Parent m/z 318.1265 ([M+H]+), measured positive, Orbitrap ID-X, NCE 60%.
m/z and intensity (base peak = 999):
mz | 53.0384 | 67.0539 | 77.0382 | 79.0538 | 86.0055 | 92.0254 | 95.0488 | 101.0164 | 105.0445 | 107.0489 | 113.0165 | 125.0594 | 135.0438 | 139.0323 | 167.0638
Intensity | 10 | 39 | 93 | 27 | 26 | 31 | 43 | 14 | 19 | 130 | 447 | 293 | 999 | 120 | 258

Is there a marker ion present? 135.0438 = methylenedioxybenzyl or methoxybenzoyl; 77.0382 = phenyl. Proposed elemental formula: C16H19N3O2S. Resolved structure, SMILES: COc1cccc(C(=O)NCC2CCCN2c2nccs2)c1.
